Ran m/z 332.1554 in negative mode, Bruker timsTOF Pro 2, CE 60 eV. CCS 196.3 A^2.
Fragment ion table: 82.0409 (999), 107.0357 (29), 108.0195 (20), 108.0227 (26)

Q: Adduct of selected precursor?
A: [M-H]-
Q: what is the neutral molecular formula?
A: C16H23N5OS
Q: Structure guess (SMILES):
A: CC(C)(C)n1nccc1NC(=O)NCCc1nc2c(s1)CCC2
